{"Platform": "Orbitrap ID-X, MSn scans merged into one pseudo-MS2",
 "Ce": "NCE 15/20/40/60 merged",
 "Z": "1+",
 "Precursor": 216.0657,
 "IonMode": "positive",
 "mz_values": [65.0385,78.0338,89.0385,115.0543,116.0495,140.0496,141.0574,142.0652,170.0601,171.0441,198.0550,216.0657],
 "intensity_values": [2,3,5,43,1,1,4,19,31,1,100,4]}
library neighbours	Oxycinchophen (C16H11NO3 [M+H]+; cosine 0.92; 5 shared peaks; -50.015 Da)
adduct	[M+H]+
formula	C12H9NO3
fragments	198.0550 C12H8NO2+, 170.0601 C11H8NO+, 142.0652 C10H8N+, 141.0574 C10H7N+
neutral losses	H2O (water) to 198.0550; CH2O2 (formic acid (or H2O + CO)) to 170.0601
smiles	O=C(O)c1ncccc1Oc1ccccc1
